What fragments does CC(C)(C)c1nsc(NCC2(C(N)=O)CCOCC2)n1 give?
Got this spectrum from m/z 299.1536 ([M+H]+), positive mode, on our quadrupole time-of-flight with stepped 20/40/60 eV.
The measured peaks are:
84.081=5
87.001=4
97.065=15
116.053=10
158.075=7
170.075=74
172.071=5
184.054=7
254.133=28
282.128=44
299.154=100
